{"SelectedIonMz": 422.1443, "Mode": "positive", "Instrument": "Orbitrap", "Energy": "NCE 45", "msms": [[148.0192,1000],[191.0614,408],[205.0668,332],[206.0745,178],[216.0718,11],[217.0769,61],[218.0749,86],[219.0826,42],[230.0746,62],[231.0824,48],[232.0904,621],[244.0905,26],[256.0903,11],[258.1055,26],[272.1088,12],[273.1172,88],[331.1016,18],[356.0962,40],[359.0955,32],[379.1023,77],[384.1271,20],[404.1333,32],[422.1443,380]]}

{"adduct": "[M+H]+", "formula": "C22H20FN5OS", "name": "4-({4-[5-(4-ETHYL-1,3-THIAZOL-2-YL)-2-PYRIDYL]PIPERAZINO}CARBONYL)-3-FLUOROBENZONITRILE", "smiles": "CCc1csc(-c2ccc(N3CCN(C(=O)c4ccc(C#N)cc4F)CC3)nc2)n1"}
